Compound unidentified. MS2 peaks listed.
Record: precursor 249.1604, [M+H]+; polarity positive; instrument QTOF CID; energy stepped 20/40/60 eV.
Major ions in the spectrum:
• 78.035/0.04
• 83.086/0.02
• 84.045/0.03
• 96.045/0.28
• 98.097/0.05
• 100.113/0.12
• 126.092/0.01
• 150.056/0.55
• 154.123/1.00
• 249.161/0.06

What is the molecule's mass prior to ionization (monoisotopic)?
248.1525
Molecular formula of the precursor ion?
C14H21N2O2+
What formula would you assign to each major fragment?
154.123 C9H16NO+; 150.056 C8H8NO2+; 100.113 C6H14N+; 98.097 C6H12N+; 96.045 C5H6NO+; 78.035 C5H4N+
Note: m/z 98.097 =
C6H12N+
Lost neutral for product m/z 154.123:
C5H5NO
Neutral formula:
C14H20N2O2
RDB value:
6
Detected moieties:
amide, pyridine, piperidine
What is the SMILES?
CC1CCCCN1C(=O)CCn1ccccc1=O
